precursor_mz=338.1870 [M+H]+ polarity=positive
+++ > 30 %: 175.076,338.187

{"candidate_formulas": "C13H23N9S (0.0 ppm), C20H23N3O2 (+2.1 ppm), C13H28FN5S2 (+8.0 ppm); 30 CHNOPSFCl formulas within 10 ppm", "formula": "C20H23N3O2", "smiles": "CC1(C)COc2c(C(=O)N3CCC(c4ccncn4)CC3)cccc21", "instrument": "Bruker timsTOF Pro 2", "collision_energy": "20 eV", "ccs": "184.7"}
